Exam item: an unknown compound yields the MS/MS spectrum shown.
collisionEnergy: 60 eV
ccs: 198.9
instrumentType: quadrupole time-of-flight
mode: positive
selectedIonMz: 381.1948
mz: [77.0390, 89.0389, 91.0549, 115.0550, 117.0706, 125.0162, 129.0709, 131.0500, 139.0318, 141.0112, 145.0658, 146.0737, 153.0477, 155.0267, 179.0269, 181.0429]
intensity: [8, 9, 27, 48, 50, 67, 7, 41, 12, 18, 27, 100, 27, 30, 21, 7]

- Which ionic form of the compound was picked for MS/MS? [M+H]+
- what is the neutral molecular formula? C20H29ClN2O3
- Give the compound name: 2-[({5-chloro-2-[(oxolan-2-yl)methoxy]phenyl}methyl)amino]-N-cyclohexylacetamide
- Structure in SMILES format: O=C(CNCc1cc(Cl)ccc1OCC1CCCO1)NC1CCCCC1
